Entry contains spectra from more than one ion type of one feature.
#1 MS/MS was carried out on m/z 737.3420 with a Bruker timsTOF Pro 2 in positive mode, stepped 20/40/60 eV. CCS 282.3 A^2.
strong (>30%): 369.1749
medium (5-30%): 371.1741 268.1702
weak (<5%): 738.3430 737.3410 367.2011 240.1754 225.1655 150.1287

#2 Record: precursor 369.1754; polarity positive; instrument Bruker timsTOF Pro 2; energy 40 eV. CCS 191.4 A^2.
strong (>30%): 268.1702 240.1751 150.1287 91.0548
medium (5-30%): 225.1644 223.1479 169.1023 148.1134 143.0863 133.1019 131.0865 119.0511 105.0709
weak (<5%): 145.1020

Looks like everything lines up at 368.1674 from 737.3420 as [2M+H]+, 368.1681 from 369.1754 as [M+H]+ neutral.
Question: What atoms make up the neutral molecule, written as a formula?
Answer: C20H24N4OS
Question: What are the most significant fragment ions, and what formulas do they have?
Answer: from the [2M+H]+ precursor, 369.1749 C20H25N4OS+; 268.1702 C18H22NO+
Question: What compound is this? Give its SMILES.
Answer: C(=O)(c1ccc(CSc2nnc[nH]2)cc1)N1CC2CC3CC(C2)CC1C3
